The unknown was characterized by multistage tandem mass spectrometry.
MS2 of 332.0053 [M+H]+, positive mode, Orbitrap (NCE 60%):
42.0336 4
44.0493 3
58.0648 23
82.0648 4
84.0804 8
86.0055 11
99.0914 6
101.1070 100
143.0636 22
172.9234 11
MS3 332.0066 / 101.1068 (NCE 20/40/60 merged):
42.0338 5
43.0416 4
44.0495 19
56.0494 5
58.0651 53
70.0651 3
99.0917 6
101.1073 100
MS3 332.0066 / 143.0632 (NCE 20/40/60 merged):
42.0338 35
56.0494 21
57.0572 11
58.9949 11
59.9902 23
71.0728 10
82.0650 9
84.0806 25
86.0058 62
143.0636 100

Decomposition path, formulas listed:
C11H15BrN3O2S+, minus C6H2BrNO2S gives C5H13N2+
C11H15BrN3O2S+, minus C5H4BrNO2 gives C6H11N2S+
Question: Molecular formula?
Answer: C11H14BrN3O2S
Question: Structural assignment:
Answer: CN1CCN(C(=S)NC(=O)c2ccc(Br)o2)CC1
